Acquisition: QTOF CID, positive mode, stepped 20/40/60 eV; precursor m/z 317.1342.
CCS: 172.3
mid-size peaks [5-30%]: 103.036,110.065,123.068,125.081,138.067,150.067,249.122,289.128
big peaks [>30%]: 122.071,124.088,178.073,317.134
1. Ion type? [M+H]+
2. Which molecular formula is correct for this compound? C12H15F3N6O
3. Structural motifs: amide; trifluoromethyl
4. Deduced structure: FC(F)(F)C(NC(=O)C1=C(C)N(C)c2nnnn2C1)C1CC1
